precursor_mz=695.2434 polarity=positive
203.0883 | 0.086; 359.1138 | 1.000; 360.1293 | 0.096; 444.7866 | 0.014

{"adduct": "[2M+Na]+", "formula": "C15H20N4O3S", "precursor_ion": "C30H40N8NaO6S2+", "instrument": "Bruker timsTOF Pro 2", "collision_energy": "60 eV", "ccs": "255.3"}
